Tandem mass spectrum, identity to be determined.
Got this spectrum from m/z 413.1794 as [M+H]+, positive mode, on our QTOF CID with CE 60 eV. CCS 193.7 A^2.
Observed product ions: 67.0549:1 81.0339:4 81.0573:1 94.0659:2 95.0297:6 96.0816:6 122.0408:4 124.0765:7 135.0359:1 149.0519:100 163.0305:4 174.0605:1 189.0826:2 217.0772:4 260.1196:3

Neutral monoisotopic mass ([M+H]+): 413.1794 - 1.0073 = 412.1721 Da
With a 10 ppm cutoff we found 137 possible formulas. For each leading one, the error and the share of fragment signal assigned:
C19H23F3N4O3 -0.2 ppm, 100%
C24H26ClFN2O +0.9 ppm, 100%
C14H21FN10O4 -2.4 ppm, 100%
C22H22F2N4O2 +2.5 ppm, 100%
Fragment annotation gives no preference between C22H22F2N4O2 and C19H23F3N4O3; C22H22F2N4O2 is the formula (+2.5 ppm, RDBE 13).
The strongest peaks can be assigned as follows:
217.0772 C12H10FN2O+, loss of C10H13FN2O
163.0305 C8H4FN2O+, loss of C14H19FN2O
96.0816 C6H10N+, loss of C16H13F2N3O2
81.0339 C5H5O+, loss of C17H18F2N4O
It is N-(3-fluorophenyl)-3-{3-[3-(4-fluorophenyl)-1,2,4-oxadiazol-5-yl]piperidin-1-yl}propanamide, C22H22F2N4O2; SMILES string O=C(CCN1CCCC(c2nc(-c3ccc(F)cc3)no2)C1)Nc1cccc(F)c1.
